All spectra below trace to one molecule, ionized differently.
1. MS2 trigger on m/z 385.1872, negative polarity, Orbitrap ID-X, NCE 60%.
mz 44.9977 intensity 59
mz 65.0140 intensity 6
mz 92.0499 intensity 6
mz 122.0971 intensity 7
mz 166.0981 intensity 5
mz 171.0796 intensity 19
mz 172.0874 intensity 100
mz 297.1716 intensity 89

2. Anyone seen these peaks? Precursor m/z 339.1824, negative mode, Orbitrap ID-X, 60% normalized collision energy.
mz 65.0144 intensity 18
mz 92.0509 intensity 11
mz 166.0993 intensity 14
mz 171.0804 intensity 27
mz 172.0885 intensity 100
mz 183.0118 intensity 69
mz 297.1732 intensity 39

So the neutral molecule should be 340.1890 from 385.1872 as [M+HCOO]-; 340.1897 from 339.1824 as [M-H]-.
Molecular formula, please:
C19H24N4O2
Which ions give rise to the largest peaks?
from the [M-H]- precursor, 297.1732 C17H21N4O-; 172.0885 C10H10N3-; 92.0509 C6H6N-; 65.0144 C3HN2-
Structure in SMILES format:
CC(=O)NC1(C(=O)Nc2cc(C)n(-c3ccccc3)n2)CCCCC1
